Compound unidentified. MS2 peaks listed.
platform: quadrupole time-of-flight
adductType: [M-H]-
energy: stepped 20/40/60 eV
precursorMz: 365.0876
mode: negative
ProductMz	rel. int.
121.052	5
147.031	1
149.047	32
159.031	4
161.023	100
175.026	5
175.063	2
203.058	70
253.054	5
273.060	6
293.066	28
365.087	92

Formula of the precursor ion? C16H12F3N4O3-
Give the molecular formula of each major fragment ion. 175.026 C7H3N4O2-; 161.023 C7H4F3O-; 159.031 C7H3N4O-; 149.047 C6H5N4O-; 121.052 C5H5N4-
Q: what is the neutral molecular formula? C16H13F3N4O3
Unsaturation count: 11
What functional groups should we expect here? amide, benzene ring, furan, trifluoromethyl
SMILES: CC(Oc1ccccc1C(F)(F)F)C(=O)Nc1nnc(-c2ccoc2)[nH]1
